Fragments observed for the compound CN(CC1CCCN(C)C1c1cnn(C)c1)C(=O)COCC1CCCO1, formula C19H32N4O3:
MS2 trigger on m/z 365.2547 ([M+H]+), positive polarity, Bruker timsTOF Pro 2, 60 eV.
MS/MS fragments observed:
over 30%: 95.0619 [C5H7N2+], 108.0812 [C7H10N+], 135.0922 [C8H11N2+]
5 to 30%: 77.0390 [C6H5+], 79.0548 [C6H7+], 85.0656 [C5H9O+], 93.0581 [C6H7N+], 94.0655 [C6H8N+], 106.0655 [C7H8N+], 107.0737 [C7H9N+], 109.0790, 110.0971 [C7H12N+], 119.0607 [C7H7N2+], 120.0683 [C7H8N2+], 149.1074 [C9H13N2+], 161.1077 [C10H13N2+]
